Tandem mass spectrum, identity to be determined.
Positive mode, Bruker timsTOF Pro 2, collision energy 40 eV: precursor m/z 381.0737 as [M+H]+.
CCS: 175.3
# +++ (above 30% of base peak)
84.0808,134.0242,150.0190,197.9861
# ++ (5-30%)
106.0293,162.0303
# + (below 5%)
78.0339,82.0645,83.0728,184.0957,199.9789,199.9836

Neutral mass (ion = [M+H]+): 381.0737 - 1.0073 = 380.0664 Da.
188 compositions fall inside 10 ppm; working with C14H15F3N2O5S (+2.8 ppm; RDBE 7).
My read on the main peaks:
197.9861 C7H4NO4S+, loss of C7H12F3NO
106.0293 C6H4NO+, loss of C8H12F3NO4S
84.0808 C5H10N+, loss of C9H6F3NO5S; tetrahydropyridinium (piperidine type)
78.0339 C5H4N+, loss of C9H12F3NO5S
Formula C14H15F3N2O5S - structure O=c1[nH]c2ccc(S(=O)(=O)N3CCCC(OCC(F)(F)F)C3)cc2o1.
